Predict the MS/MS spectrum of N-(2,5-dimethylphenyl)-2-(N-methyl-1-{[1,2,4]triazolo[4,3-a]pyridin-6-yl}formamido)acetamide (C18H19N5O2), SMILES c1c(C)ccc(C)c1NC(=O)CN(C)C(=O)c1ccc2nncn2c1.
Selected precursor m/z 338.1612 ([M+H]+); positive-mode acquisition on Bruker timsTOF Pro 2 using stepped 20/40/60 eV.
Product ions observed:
92.0370 : 27; 93.0447 : 23; 94.0653 : 54; 118.0404 : 106 <C6H4N3+>; 119.0482 : 321 <C8H7O+>; 132.0560 : 71; 134.0671 : 29; 146.0354 : 154 <C7H4N3O+>; 148.0512 : 150 <C7H6N3O+>; 161.0828 : 60 <C8H9N4+>; 173.0826 : 25 <C9H9N4+>; 189.0781 : 77 <C9H9N4O+>; 191.0927 : 34 <C9H11N4O+>; 217.0722 : 119 <C10H9N4O2+>; 267.1249 : 33; 338.1618 : 1000 <C18H20N5O2+>
Ion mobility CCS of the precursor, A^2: 187.5
